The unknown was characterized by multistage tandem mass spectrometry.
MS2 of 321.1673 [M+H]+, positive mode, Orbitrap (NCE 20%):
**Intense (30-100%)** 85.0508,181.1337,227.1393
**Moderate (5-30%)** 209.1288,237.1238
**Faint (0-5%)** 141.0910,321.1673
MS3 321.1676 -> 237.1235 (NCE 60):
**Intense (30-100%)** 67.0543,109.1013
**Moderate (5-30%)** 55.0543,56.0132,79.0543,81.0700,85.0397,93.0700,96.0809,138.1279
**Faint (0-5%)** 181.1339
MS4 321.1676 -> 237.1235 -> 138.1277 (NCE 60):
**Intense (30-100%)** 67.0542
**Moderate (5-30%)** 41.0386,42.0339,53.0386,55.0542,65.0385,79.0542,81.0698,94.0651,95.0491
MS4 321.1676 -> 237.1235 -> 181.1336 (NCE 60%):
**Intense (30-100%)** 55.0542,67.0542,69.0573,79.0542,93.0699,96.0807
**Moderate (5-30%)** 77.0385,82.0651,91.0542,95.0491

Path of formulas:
C14H21N6O3+ -(C2H4N4)-> C12H17N2O3+ -(C3HNO3)-> C9H16N+
C14H21N6O3+ -(C2H4N4)-> C12H17N2O3+ -(C2O2)-> C10H17N2O+
formula	C14H20N6O3
smiles	CCC1CCC2(CC1)NC(=O)N(CC(=O)Nc1ncn[nH]1)C2=O
